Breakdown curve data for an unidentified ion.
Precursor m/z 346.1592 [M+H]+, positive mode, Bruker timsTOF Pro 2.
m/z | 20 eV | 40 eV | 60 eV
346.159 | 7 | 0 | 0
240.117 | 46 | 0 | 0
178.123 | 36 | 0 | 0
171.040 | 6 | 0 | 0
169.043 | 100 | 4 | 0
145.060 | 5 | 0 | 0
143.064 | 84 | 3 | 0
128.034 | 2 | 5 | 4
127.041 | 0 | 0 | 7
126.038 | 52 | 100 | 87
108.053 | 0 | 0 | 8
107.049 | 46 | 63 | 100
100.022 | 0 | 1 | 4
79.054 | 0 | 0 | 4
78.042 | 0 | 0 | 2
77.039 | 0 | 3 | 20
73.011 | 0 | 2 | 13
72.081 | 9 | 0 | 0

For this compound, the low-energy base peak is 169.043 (C7H9N2OS+) and the high-energy base peak is 107.049 (C7H7O+).
- Assign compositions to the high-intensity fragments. 240.117 C11H18N3OS+; 178.123 C11H16NO+; 169.043 C7H9N2OS+; 143.064 C6H11N2S+; 126.038 C6H8NS+; 107.049 C7H7O+; 77.039 C6H5+
- Elemental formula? C18H23N3O2S
- Translate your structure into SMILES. Cc1csc(C(C)NC(=O)N(Cc2ccc(O)cc2)CC2CC2)n1
